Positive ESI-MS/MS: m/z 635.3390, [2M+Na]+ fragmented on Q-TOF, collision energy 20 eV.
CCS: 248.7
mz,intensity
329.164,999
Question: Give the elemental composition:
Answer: C17H23FN2O2
Question: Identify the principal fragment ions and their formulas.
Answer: 329.164 C17H23FN2NaO2+
